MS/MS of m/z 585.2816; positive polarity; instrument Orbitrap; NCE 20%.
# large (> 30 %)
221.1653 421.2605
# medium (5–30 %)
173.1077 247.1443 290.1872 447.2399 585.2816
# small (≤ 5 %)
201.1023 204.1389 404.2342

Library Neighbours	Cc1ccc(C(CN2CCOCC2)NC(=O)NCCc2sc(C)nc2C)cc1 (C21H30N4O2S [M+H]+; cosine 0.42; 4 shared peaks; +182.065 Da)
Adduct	[M+H]+
Formula	C32H36N6O5
Fragments	421.2605 C25H33N4O2+, 290.1872 C16H24N3O2+, 247.1443 C14H19N2O2+, 221.1653 C13H21N2O+, 173.1077 C11H13N2+
Class	Organic acids and derivatives > Carboxylic acids and derivatives > Amino acids, peptides, and analogues
Smiles	COc1ccc(C2(CNC(=O)C(C)(Cc3c[nH]c4ccccc34)NC(=O)Nc3ccc([N+](=O)[O-])cc3)CCCCC2)nc1
